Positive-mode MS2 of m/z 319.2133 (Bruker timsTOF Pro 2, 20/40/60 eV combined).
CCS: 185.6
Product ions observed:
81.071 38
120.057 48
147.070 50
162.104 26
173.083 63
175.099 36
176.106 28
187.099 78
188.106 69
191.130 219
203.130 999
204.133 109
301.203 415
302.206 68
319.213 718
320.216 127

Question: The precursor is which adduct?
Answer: [M+H]+
Question: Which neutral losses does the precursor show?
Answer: H2O (water) to 301.203
Question: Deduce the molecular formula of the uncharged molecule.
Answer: C17H26N4O2
Question: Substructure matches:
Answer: alcohol, aniline nitrogen, pyrazole
Question: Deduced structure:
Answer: CC(C)(C)c1cc2c(NCCC3(O)CCOCC3)nccn2n1
